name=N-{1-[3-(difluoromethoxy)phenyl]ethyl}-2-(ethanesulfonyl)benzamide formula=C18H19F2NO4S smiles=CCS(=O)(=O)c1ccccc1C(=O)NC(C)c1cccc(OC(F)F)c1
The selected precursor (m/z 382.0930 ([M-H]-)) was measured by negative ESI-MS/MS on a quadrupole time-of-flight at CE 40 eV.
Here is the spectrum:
strong (>30%): 141.0019 [C6H5O2S-] 93.0017 [C2H5O2S-] 63.9628 [O2S-]
medium (5-30%): 290.1013 195.0123 [C9H7O3S-] 169.0333 [C8H9O2S-] 119.0500 [C8H7O-]
weak (<5%): 93.0349 [C6H5O-]
